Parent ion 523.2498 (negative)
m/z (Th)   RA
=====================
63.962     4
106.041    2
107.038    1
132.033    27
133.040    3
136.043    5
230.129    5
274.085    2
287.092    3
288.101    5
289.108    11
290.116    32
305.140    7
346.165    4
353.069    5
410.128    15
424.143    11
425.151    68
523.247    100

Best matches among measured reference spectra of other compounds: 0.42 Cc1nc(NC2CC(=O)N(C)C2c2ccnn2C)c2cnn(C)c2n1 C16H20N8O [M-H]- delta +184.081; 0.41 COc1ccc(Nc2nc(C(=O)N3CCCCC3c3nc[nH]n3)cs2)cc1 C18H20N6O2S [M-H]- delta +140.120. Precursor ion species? [M-H]-. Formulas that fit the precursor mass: C27H36N6O3S (+0.2 ppm), C15H39F2N10O4PS (-2.2 ppm), C21H37N10O2PS (+2.2 ppm), C19H40F4N6O2S2 (-3.7 ppm), C29H45ClO2S2 (+4.1 ppm); 150 CHNOPSFCl formulas within 5 ppm. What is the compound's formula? C27H36N6O3S. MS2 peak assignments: 136.043 C4H10NO2S-; 63.962 O2S-. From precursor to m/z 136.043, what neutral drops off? C23H25N5O. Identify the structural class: Benzenoids > Benzene and substituted derivatives > Benzenesulfonamides. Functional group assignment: tertiary amine, aniline nitrogen, sulfonamide, benzene ring, pyrrolidine, pyrimidine. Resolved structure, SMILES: Cc1cnc(Nc2ccc(OCCN3CCCC3)cc2)nc1Nc1cccc(S(=O)(=O)NC(C)(C)C)c1. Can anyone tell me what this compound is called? Fedratinib. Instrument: Orbitrap ID-X, MSn scans merged into one pseudo-MS2. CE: merged NCE 20/40/45/60.
